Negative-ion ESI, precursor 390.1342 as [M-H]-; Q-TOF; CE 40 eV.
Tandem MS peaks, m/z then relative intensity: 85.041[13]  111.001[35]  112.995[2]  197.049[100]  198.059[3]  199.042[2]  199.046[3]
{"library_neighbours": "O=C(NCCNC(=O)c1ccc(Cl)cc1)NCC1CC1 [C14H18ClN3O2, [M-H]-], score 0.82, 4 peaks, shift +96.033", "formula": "C18H22ClN5O3", "groups": "amide, urea, benzene ring, pyrazole, aryl chloride", "smiles": "C1CCC(Cn2cc(NC(=O)NCCNC(=O)c3ccc(Cl)cc3)cn2)O1", "name": "4-chloro-N-{2-[({1-[(oxolan-2-yl)methyl]-1H-pyrazol-4-yl}carbamoyl)amino]ethyl}benzamide"}
